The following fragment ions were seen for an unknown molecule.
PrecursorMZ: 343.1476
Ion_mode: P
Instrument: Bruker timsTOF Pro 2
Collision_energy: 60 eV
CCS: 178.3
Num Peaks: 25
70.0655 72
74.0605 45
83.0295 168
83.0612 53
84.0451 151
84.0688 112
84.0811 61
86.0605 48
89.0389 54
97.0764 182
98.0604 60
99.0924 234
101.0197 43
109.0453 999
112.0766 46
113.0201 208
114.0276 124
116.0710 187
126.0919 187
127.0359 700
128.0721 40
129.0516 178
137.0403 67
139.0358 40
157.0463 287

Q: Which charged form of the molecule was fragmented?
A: [M+H]+
Q: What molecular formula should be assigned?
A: C16H20F2N2O4
Q: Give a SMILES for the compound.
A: CC(Oc1cccc(F)c1F)C(=O)N1CCN(CCC(=O)O)CC1
Q: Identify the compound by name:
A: 3-{4-[2-(2,3-difluorophenoxy)propanoyl]piperazin-1-yl}propanoic acid
